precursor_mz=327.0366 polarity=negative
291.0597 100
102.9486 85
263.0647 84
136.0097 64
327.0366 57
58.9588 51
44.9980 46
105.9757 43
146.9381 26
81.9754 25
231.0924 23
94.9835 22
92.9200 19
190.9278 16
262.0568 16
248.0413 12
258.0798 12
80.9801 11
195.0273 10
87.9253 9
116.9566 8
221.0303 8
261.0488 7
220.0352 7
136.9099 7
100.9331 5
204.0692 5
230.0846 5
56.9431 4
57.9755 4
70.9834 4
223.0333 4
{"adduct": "[M-H]-", "formula": "C17H13ClN2OS", "precursor_ion": "C17H12ClN2OS-", "fragments": "291.0597 C17H11N2OS-; 263.0647 C16H11N2S-; 262.0568 C16H10N2S-; 136.0097 C6H4N2S-; 105.9757 C5NS-", "smiles": "CC(=NNC(=O)c1cccc2ccccc12)c1ccc(Cl)s1", "instrument": "Orbitrap ID-X, MSn scans merged into one pseudo-MS2", "collision_energy": "merged NCE 20/30/40/60"}
